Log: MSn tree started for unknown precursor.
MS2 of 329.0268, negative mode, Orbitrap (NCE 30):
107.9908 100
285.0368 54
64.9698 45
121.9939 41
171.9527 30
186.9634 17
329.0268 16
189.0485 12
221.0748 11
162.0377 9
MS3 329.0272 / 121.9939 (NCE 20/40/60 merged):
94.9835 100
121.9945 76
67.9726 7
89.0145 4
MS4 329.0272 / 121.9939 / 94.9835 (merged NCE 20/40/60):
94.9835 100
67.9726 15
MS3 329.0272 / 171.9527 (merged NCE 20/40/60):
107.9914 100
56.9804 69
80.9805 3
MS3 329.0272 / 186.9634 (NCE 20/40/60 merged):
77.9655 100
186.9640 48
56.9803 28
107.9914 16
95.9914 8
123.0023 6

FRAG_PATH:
C12H13N2O5S2-, minus C7H11NO3 gives C5H2NO2S2-
C12H13N2O5S2-, minus C7H10O3 gives C5H3N2O2S2-
adduct	[M-H]-
formula	C12H14N2O5S2
smiles	C1(OC)(C(=O)O)CCN(S(=O)(=O)c2ccc(C#N)s2)CC1
